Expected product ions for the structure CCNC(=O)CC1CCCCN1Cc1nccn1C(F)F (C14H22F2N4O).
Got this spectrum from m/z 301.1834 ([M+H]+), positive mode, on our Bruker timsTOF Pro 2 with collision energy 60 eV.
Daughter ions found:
80.0501	7
81.0455	80
82.0658	7	C5H8N+
84.0815	22	C5H10N+
94.0654	6	C6H8N+
96.0813	100	C6H10N+
98.0968	7	C6H12N+
110.0968	18	C7H12N+
112.1125	22	C7H14N+
126.0918	6	C7H12NO+
131.0421	82	C5H5F2N2+
138.0921	23	C8H12NO+
